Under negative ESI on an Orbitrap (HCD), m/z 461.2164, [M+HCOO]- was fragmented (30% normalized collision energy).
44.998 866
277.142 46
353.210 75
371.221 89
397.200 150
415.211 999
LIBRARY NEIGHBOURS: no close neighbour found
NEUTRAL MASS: 416.2199
FORMULA: C24H32O6
FRAGMENTS: 415.211 C24H31O6-; 397.200 C24H29O5-; 371.221 C23H31O4-
CLASS: Lipids and lipid-like molecules > Steroids and steroid derivatives > Steroid lactones
NP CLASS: Terpenoids; Steroids
GROUPS: ketone; alcohol; steroid-type tetracycle
SMILES: CC12CCC(O)CC1CCC1C2C(O)C(=O)C2(C)C(c3ccc(=O)oc3)CCC12O
NAME: Arenobufagin
